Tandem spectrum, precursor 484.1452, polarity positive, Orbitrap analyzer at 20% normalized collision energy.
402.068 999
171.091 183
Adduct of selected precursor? [M+H]+
Exact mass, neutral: 483.1383
Which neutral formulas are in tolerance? C17H21F4N5O7 (+0.4 ppm), C25H26ClN3O3S (-0.9 ppm), C16H28ClFN7O3PS (-1.1 ppm), C14H29Cl2F2N7O3S (-3.8 ppm), C21H28Cl2N5O2P (+4.5 ppm); 172 CHNOPSFCl formulas within 5 ppm
What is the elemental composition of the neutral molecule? C25H26ClN3O3S
Peak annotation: 402.068 C19H17ClN3O3S+, 171.091 C11H11N2+
Connectivity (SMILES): O=C(CN(C1CCCCC1)S(=O)(=O)c1ccc(Cl)cc1)NN=Cc1cccc2ccccc12
